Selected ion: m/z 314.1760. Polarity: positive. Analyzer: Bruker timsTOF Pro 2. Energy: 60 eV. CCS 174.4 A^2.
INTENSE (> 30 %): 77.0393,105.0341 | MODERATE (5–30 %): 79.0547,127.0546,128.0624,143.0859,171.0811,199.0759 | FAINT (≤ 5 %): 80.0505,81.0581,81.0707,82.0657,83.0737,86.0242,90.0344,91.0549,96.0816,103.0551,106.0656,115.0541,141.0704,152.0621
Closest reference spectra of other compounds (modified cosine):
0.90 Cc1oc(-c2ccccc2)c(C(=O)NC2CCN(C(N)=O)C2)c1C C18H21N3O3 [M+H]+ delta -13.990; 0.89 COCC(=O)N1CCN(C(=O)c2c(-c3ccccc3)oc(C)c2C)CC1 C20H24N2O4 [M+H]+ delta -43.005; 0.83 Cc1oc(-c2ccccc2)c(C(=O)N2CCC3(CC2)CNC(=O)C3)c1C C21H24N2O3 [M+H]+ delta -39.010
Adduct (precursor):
[M+H]+
Empirical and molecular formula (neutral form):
C19H23NO3
What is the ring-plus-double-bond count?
9
Give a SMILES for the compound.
Cc1oc(-c2ccccc2)c(C(=O)N2CC(O)C(C)(C)C2)c1C
Structure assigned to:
1-(4,5-dimethyl-2-phenylfuran-3-carbonyl)-4,4-dimethylpyrrolidin-3-ol
